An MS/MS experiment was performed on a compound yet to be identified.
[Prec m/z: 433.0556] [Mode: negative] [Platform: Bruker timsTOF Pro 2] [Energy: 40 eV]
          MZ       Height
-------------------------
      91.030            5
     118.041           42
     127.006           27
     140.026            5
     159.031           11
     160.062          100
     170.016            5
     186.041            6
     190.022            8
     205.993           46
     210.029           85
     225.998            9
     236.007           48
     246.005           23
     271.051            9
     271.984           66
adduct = [M-H]-
neutral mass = 434.0618
precursor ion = C17H9ClF3N8O-
fragments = 271.984 C10H2ClF3N3O-, 236.007 C10HF3N3O-, 210.029 C9H3F3N3-, 205.993 C9H2ClFN3-, 160.062 C7H6N5-
formula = C17H10ClF3N8O
rdbe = 15
groups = amide; pyridine; pyrazole; trifluoromethyl; aryl chloride
smiles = FC(F)(F)c1c(C(=O)Nc2ccc(-n3cncn3)nc2)cnn1-c1ncccc1Cl
